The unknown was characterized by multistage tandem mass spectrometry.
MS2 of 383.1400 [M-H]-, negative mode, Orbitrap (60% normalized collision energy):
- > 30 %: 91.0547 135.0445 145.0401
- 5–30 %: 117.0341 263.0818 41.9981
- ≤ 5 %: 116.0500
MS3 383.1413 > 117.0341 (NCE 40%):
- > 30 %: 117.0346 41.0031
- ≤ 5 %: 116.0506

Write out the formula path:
C21H20FN2O4- -(C13H15FN2O3)-> C8H5O-
{"formula": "C21H21FN2O4", "smiles": "O=C(Cc1cccc(C(=O)O)c1)NC1CCN(C(=O)c2ccccc2F)CC1"}
